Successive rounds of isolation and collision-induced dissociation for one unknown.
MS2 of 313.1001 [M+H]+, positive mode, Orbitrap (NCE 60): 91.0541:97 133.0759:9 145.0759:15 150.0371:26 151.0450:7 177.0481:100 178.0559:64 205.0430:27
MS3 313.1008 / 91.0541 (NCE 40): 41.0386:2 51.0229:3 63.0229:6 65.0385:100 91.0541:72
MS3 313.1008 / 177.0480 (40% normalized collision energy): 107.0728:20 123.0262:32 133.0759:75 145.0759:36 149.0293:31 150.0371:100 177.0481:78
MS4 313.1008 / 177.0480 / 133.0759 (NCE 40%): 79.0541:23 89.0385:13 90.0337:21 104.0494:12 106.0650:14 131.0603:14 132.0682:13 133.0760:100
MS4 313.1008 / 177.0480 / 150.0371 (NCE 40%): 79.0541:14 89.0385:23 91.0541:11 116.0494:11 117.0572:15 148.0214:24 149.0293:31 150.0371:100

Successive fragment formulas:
C17H17N2O2S+, minus C10H10N2O2S gives C7H7+
C17H17N2O2S+, minus C8H8O2 gives C9H9N2S+, minus CS gives C8H9N2+
C17H17N2O2S+, minus C8H8O2 gives C9H9N2S+, minus CHN gives C8H8NS+
Proposed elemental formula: C17H16N2O2S
Write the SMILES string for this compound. Cc1cc(C)c2c(N)c(C(=O)OCc3ccccc3)sc2n1
